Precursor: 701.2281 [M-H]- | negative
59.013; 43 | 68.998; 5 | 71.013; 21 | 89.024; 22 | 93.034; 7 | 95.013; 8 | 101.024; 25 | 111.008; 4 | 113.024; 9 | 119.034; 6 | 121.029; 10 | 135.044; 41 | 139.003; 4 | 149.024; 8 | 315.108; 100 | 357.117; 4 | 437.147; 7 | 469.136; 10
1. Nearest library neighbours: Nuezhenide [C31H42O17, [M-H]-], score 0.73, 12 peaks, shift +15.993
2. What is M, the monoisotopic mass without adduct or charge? 702.2371
3. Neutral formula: C31H42O18
4. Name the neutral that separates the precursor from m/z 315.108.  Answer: C17H22O10
5. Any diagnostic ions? 113.024 = hexuronic-acid or hexose ring fragment, 59.013 = acetate or sugar cross-ring ion
6. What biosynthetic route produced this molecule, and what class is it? Terpenoids; Monoterpenoids; Secoiridoid monoterpenoids
7. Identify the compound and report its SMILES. CC=C1C(OC2OC(CO)C(O)C(O)C2O)OC=C(C(=O)OC)C1CC(=O)OCC1OC(OCCc2ccc(O)c(O)c2)C(O)C(O)C1O
8. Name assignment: Neonuezhenide
9. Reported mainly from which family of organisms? Oleaceae
10. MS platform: Orbitrap ID-X
11. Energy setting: stepped or merged NCE 20/30/60
